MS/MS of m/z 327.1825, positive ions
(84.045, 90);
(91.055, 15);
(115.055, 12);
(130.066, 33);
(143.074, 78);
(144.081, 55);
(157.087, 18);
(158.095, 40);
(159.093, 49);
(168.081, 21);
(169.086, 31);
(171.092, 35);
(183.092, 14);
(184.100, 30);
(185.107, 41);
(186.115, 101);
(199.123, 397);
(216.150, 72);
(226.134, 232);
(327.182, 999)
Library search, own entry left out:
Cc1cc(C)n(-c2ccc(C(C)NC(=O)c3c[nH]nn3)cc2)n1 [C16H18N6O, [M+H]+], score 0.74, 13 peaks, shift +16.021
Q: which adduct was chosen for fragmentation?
[M+H]+
Q: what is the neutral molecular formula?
C18H22N4O2
Assign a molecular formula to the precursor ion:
C18H23N4O2+
What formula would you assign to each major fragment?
226.134 C14H16N3+; 216.150 C13H18N3+; 199.123 C13H15N2+; 186.115 C12H14N2+; 159.093 C10H11N2+; 144.081 C10H10N+; 143.074 C10H9N+; 84.045 C4H6NO+
Identify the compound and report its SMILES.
Cc1cc(C)n(-c2ccc(CCNC(=O)C3CCC(=O)N3)cc2)n1
Instrument:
Bruker timsTOF Pro 2
Collision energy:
stepped 20/40/60 eV
CCS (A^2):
171.7
